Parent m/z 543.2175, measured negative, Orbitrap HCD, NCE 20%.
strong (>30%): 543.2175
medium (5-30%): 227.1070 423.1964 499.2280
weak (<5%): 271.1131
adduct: [M-H]-
candidate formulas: C31H35F3O3S (-2.1 ppm), C33H33FO6 (-2.5 ppm), C18H38Cl2N10O3S (+4.0 ppm), C27H39Cl2FN2O4 (-4.3 ppm); 225 CHNOPSFCl formulas within 5 ppm
formula: C33H33FO6
fragments: 499.2280 C32H32FO4-, 227.1070 C15H15O2-
class: Benzenoids > Benzene and substituted derivatives > Diphenylethers
groups: carboxylic acid, phenol, benzene ring, aryl fluoride
name: Etalocib
smiles: CCCc1c(OCCCOc2cc(O)c(-c3ccc(F)cc3)cc2CC)cccc1Oc1ccccc1C(=O)O
